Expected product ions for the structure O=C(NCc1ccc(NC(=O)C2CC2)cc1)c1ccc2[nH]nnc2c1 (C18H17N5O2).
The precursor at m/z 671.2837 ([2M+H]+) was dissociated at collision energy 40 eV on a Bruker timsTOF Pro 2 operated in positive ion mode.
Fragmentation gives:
strong (>30%): 174.092 [C11H12NO+]
medium (5-30%): 336.147 [C18H18N5O2+] 308.139 162.092 [C10H12NO+] 106.065 [C7H8N+]
